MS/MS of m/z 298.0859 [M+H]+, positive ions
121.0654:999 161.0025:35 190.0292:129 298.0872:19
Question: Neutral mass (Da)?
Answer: 297.0783
Question: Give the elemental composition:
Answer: C12H15N3O4S
Question: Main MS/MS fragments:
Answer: 190.0292 C5H8N3O3S+, 161.0025 C4H5N2O3S+, 121.0654 C8H9O+
Question: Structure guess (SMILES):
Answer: COc1ccc(CNS(=O)(=O)c2c(N)noc2C)cc1
Question: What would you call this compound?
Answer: 3-amino-N-[(4-methoxyphenyl)methyl]-5-methyl-1,2-oxazole-4-sulfonamide
Question: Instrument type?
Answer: Bruker timsTOF Pro 2
Question: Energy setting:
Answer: 20 eV
Question: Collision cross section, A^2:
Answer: 159.8
